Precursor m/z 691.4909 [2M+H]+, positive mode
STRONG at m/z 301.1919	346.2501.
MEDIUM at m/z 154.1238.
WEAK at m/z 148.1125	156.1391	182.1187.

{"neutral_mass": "345.2416", "formula": "C20H31N3O2", "smiles": "CN(C)Cc1ccc(CNC(=O)N2CCC(C3CCCO3)CC2)cc1", "instrument": "Bruker timsTOF Pro 2", "collision_energy": "40 eV", "ccs": "262.3"}
